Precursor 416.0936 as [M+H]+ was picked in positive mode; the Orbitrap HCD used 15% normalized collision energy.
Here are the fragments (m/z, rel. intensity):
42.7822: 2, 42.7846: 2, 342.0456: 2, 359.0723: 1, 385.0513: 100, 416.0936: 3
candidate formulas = C19H18ClN5O2S (-1.6 ppm), C11H20Cl2FN9OS (-2.3 ppm), C19H23ClFNO2S2 (+4.9 ppm); 109 CHNOPSFCl formulas within 5 ppm
formula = C19H18ClN5O2S
precursor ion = C19H19ClN5O2S+
fragments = 385.0513 C18H14ClN4O2S+
smiles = CNC(=O)NC(=O)CSc1nnc(Cc2ccccc2)n1-c1ccc(Cl)cc1
